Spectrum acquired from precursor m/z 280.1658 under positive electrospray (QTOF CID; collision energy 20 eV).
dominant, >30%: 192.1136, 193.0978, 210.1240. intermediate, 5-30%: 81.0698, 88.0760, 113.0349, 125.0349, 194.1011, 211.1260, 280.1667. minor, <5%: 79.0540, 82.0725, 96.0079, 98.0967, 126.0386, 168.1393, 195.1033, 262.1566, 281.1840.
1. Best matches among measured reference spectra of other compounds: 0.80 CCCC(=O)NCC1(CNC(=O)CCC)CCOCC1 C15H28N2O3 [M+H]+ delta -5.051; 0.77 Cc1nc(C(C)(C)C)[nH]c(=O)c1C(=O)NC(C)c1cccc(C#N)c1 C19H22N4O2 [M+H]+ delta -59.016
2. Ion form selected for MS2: [M+H]+
3. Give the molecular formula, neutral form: C14H21N3O3
4. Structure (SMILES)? CCCC(=O)NC1(CNC(=O)c2ccon2)CCCC1
